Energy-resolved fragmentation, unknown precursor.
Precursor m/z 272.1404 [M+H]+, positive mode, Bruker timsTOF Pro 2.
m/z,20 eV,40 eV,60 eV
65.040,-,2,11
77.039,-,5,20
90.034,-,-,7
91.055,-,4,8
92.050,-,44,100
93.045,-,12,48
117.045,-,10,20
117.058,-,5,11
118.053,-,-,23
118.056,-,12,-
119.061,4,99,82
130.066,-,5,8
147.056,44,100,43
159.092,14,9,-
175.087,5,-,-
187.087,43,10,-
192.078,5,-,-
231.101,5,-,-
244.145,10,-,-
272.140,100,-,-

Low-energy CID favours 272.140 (C15H18N3O2+), whereas high-energy CID favours 92.050 (C6H6N+).
Formula: C15H17N3O2
Smiles: C=CCN(CC=C)C(=O)Cn1ccc(-c2ccco2)n1
